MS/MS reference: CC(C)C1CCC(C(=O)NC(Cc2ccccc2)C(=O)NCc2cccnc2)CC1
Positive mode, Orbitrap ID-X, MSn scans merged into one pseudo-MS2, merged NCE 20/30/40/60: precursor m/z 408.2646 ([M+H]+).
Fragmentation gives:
Medium: [51.023 69.070 91.054 95.049 256.144 272.201 300.196]
Strong: [77.038 80.049 103.054 109.076 120.081]
